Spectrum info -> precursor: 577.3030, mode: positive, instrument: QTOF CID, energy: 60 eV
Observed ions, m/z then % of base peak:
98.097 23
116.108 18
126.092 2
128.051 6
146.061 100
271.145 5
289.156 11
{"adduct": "[2M+H]+", "formula": "C16H20N2O3", "fragments": "146.061 C9H8NO+, 116.108 C6H14NO+, 98.097 C6H12N+", "smiles": "CC1CN(C(=O)C2CC(=O)Nc3ccccc32)CCC1O", "name": "4-(4-hydroxy-3-methylpiperidine-1-carbonyl)-1,2,3,4-tetrahydroquinolin-2-one"}
